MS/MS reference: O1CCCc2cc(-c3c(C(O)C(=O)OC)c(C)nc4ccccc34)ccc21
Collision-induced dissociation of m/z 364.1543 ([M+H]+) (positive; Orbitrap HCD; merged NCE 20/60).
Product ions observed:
222.0911 -> I=8
248.1065 -> I=4 C17H14NO+
259.0989 -> I=6 C18H13NO+
274.1228 -> I=2 C19H16NO+
276.1018 -> I=22 C18H14NO2+
286.1225 -> I=3 C20H16NO+
287.1305 -> I=12 C20H17NO+
288.1381 -> I=3 C20H18NO+
304.1332 -> I=80 C20H18NO2+
336.1220 -> I=3 C20H18NO4+
364.1539 -> I=100 C22H22NO4+
